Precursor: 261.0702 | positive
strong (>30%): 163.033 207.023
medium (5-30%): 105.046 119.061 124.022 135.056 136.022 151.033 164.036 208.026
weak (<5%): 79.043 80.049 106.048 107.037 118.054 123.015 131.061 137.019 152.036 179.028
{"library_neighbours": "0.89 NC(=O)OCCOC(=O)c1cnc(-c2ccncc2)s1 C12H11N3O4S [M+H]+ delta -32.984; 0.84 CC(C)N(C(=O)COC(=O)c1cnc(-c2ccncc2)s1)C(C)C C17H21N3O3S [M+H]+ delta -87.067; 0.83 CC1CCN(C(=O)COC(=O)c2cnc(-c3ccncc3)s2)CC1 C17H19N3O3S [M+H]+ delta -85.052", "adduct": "[M+H]+", "formula": "C13H12N2O2S", "fragments": "207.023 C9H7N2O2S+; 163.033 C8H7N2S+; 136.022 C7H6NS+; 124.022 C6H6NS+; 79.043 C5H5N+", "smiles": "C=CC(C)OC(=O)c1cnc(-c2ccncc2)s1", "instrument": "Bruker timsTOF Pro 2", "collision_energy": "40 eV", "ccs": "165.0"}
